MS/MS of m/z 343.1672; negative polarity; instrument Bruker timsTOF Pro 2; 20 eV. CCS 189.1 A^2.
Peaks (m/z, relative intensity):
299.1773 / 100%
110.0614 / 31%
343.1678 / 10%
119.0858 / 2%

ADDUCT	[M-H]-
FORMULA	C19H24N2O4
NEUTRAL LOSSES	CO2 (carbon dioxide) to 299.1773
GROUPS	carboxylic acid; amide; benzene ring; piperazine
SMILES	O=C(N1CCN(C(=O)C2(C(=O)O)CC2)CC1)C(C)(C)c1ccccc1
